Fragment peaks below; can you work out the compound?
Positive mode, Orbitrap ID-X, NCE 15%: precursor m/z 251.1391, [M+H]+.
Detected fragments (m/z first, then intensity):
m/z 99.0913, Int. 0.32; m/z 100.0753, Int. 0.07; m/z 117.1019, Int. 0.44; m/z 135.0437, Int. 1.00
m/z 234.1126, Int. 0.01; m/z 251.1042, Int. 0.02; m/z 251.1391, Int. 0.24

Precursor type [M+H]+; M(neutral) = 251.1391 - 1.0073 = 250.1318 Da.
Mass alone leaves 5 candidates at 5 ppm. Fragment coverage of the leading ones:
C13H18N2O3 +0.3 ppm, 100%
C8H19ClN6O +3.7 ppm, 99%
C10H19FN2O4 -4.2 ppm, 46%
C7H19N6O2P +4.4 ppm, 99%
Parsimony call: C13H18N2O3 (+0.3 ppm, RDBE 6) beats C8H19ClN6O, which covers the fragments equally but needs more heteroatom kinds.
Fragment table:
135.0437 C8H7O2+, loss of C5H12N2O
117.1019 C5H13N2O+, loss of C8H6O2
100.0753 C5H10NO+, loss of C8H9NO2
99.0913 C5H11N2+, loss of C8H8O3
Substructures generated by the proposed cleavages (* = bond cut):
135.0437 *C(=O)c1ccc(O)c(C)c1
117.1019 *NCCCCC(N)=O
100.0753 *CCCCC(N)=O
Hence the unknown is Cc1cc(C(=O)NCCCCC(N)=O)ccc1O, corresponding to C13H18N2O3.
